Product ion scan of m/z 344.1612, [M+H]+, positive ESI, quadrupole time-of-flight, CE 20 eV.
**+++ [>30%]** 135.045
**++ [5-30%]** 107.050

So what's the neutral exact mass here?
343.1532
Possible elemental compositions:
C11H27ClN5O3P (-0.2 ppm), C18H21N3O4 (+2.1 ppm), C11H26N3O7P (+9.0 ppm), C14H23FN5O2P (-10.0 ppm); 51 CHNOPSFCl formulas within 10 ppm
From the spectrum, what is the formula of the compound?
C18H21N3O4
Name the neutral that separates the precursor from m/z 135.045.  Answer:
C10H15N3O2
Structure, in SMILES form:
CC1OCCN(C(=O)c2ccoc2C2CC2)C1c1nc(C2CC2)no1
